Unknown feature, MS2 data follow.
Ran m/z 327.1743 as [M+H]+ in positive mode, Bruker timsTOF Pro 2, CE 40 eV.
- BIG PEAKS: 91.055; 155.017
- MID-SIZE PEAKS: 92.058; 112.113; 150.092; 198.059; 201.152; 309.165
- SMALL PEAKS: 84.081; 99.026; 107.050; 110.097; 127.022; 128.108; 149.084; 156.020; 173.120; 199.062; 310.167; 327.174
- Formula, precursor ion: C16H27N2O3S+
- Can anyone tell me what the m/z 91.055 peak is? C7H7+
- Formula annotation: C16H26N2O3S
- SMILES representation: CC(O)C1CCCCN1Cc1cccc(S(=O)(=O)N(C)C)c1
